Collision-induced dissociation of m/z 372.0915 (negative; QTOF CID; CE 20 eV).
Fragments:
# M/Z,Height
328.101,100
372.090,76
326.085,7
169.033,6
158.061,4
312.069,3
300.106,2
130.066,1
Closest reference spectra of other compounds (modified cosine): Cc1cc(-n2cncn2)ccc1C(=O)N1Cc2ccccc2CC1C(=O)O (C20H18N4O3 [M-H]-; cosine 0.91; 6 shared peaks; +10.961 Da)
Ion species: [M-H]-
So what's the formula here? C19H19NO5S
SMILES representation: Cc1ccc(S(C)(=O)=O)cc1C(=O)N1Cc2ccccc2CC1C(=O)O
Compound: 2-(5-methanesulfonyl-2-methylbenzoyl)-1,2,3,4-tetrahydroisoquinoline-3-carboxylic acid
